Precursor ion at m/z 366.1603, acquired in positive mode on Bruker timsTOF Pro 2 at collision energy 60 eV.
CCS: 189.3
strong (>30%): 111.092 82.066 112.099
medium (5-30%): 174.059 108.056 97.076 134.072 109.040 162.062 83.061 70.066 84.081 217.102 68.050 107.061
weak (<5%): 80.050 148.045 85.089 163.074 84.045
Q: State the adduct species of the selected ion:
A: [M+H]+
Q: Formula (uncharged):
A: C16H23N5O3S
Q: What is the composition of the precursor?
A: C16H24N5O3S+
Q: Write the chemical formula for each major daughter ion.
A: 112.099 C6H12N2+; 111.092 C6H11N2+; 82.066 C5H8N+
Q: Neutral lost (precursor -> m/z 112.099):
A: C10H12N3O3S
Q: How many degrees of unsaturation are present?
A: 8
Q: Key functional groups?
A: tertiary amine, sulfonamide, pyrazole
Q: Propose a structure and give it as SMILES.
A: Cn1cc(-c2cc(CN3CCCN(S(=O)(=O)C4CC4)CC3)on2)cn1
